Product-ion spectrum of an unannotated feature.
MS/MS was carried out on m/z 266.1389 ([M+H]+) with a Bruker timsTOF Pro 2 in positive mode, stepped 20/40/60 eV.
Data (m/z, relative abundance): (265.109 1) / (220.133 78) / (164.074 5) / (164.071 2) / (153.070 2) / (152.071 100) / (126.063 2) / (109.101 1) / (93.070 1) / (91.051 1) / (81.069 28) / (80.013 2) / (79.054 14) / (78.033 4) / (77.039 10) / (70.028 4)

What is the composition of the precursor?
C14H20NO4+
Can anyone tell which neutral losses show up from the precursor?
CH2O2 (formic acid (or H2O + CO)) to 220.133
Write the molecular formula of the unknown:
C14H19NO4
2D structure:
O=C(O)C(CC(C)C)N1C(=O)C2CC=CCC2C1=O
